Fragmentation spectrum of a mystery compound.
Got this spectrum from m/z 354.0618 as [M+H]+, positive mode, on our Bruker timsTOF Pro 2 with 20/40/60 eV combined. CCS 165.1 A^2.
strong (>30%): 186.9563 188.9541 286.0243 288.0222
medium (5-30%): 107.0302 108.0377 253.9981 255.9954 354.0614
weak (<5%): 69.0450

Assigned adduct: [M+H]+. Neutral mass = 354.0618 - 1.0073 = 353.0545 Da.
Allowing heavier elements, C15H17BrFN3O fits at +1.8 ppm (RDBE 8).
Key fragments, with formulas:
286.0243 C12H14BrFNO+, loss of C3H4N2
253.9981 C11H10BrFN+, loss of C4H8N2O
186.9563 C7H5BrF+, loss of C8H13N3O
108.0377 C7H5F+, loss of C8H13BrN3O
107.0302 C7H4F+, loss of C8H14BrN3O
69.0450 C3H5N2+, loss of C12H13BrFNO
Structural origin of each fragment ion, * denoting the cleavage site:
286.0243 *C1CC(OC)CN1Cc1ccc(F)cc1Br
253.9981 *C1CC(*)N(Cc2ccc(F)cc2Br)C1
186.9563 *Cc1ccc(F)cc1Br
108.0377 *Cc1ccc(F)cc1*
Everything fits c1(F)ccc(CN2CC(OC)CC2c2ncc[nH]2)c(Br)c1, a C15H17BrFN3O molecule.
